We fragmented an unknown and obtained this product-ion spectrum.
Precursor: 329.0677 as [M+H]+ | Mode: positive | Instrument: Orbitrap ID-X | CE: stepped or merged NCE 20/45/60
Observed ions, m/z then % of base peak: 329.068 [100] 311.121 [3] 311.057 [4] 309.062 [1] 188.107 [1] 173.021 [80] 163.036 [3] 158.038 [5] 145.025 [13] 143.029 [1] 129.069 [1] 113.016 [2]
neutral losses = H2O (water) to 311.057
formula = C13H11F3N4OS
name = N-{5H,6H,7H-[1,2,4]triazolo[3,4-b][1,3]thiazin-3-yl}-3-(trifluoromethyl)benzamide
smiles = O=C(Nc1nnc2n1CCCS2)c1cccc(C(F)(F)F)c1
